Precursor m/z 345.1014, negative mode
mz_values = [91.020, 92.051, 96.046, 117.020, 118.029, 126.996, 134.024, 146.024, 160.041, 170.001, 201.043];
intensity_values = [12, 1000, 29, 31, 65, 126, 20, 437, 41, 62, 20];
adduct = [M-H]-
formula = C18H19ClN2O3
fragments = 170.001 C7H5ClNO2-; 160.041 C9H6NO2-; 146.024 C8H4NO2-; 126.996 C6H4ClO-; 118.029 C7H4NO-; 92.051 C6H6N-
smiles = O=C(c1cc(O)ccc1Cl)N1CCC(O)(Cc2ccncc2)CC1
instrument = Bruker timsTOF Pro 2
collision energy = 60 eV
ccs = 187.2
